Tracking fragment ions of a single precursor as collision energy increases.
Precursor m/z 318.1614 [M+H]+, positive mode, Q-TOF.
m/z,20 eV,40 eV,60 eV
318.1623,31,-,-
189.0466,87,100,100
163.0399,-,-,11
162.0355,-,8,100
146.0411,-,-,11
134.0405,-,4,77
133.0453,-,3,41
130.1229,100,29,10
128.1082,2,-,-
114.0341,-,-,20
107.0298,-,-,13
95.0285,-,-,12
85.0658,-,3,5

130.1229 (C7H16NO+) rules the low-energy spectrum, and 189.0466 (C10H6FN2O+) rules the high-energy one.
FORMULA: C17H20FN3O2
SMILES: CCN(CC1CCCO1)C(=O)c1c[nH]nc1-c1ccccc1F
NAME: N-ethyl-3-(2-fluorophenyl)-N-[(oxolan-2-yl)methyl]-1H-pyrazole-4-carboxamide
